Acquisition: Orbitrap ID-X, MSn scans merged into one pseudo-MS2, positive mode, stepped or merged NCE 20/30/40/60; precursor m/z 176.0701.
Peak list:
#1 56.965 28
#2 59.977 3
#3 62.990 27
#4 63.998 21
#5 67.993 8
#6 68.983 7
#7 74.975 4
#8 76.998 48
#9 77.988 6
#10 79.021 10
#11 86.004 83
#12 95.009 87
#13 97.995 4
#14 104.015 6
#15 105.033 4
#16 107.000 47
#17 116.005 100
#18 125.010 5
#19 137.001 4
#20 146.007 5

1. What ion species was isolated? [M+H-H2O]+
2. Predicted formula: C10H11NO3
3. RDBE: 6
4. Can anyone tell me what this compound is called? Betamipron
5. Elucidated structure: O=C(O)CCNC(=O)c1ccccc1
